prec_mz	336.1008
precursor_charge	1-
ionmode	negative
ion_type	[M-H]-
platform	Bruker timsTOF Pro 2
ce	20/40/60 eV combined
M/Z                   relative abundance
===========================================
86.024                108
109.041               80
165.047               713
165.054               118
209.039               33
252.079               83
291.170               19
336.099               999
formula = C17H20ClNO4
smiles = O=C(O)CC1CN(C(=O)C2(c3cccc(Cl)c3)CCC2)CCO1
